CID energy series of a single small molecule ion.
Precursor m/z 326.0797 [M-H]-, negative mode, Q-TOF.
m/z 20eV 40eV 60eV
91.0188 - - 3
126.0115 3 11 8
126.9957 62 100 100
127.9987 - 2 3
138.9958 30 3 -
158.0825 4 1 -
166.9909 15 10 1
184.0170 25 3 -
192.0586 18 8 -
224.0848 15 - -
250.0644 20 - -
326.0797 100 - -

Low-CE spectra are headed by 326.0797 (C15H17ClNO5-); high-CE spectra are headed by 126.9957 (C6H4ClO-).
Predicted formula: C15H18ClNO5. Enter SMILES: COCC1(C(=O)O)CCN(C(=O)COc2ccc(Cl)cc2)C1.
